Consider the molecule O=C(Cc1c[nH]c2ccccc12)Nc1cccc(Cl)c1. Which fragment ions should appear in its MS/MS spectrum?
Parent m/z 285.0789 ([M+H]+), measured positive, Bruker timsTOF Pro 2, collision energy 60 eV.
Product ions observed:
130.066 100 C9H8N+
103.054 44
77.038 27 C6H5+
128.050 8 C9H6N+
117.058 6 C8H7N+
93.057 6 C6H7N+
111.000 3 C6H4Cl+
102.046 3
75.023 2 C6H3+
